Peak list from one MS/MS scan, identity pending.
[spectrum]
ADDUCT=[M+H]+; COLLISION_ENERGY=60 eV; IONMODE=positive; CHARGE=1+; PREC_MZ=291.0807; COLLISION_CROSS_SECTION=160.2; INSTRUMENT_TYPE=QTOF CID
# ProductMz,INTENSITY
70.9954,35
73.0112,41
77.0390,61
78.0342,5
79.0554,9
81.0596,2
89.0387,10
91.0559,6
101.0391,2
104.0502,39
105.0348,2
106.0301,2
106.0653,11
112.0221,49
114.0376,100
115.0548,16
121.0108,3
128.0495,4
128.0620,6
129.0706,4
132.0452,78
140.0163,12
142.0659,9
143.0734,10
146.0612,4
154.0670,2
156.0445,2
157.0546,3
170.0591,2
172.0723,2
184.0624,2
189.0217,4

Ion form [M+H]+; neutral M computed as 291.0807 - 1.0073 = 290.0734.
54 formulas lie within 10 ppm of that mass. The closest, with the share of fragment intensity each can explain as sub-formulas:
C11H15FN2O4S -0.8 ppm, 98%
C14H14N2O3S +3.1 ppm, 97%
C12H11FN6S -5.4 ppm, 99%
C8H15N6O2PS +6.7 ppm, 99%
Both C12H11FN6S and C14H14N2O3S rationalize the MS/MS pattern to the same extent, and the correct formula is C14H14N2O3S (+3.1 ppm, RDBE 9).
Explained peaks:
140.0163 C6H6NOS+, loss of C8H9NO2
132.0452 C8H6NO+, loss of C6H9NO2S
114.0376 C5H8NS+, loss of C9H7NO3
112.0221 C5H6NS+, loss of C9H9NO3
106.0653 C7H8N+, loss of C7H7NO3S
104.0502 C7H6N+, loss of C7H9NO3S
89.0387 C7H5+, loss of C7H10N2O3S
79.0554 C6H7+, loss of C8H8N2O3S
77.0390 C6H5+, loss of C8H10N2O3S; phenyl
Here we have 2-[3-(2,4-dimethyl-1,3-thiazole-5-amido)phenyl]acetic acid, C14H14N2O3S, whose SMILES is C(C(=O)O)c1cccc(NC(=O)c2sc(C)nc2C)c1.
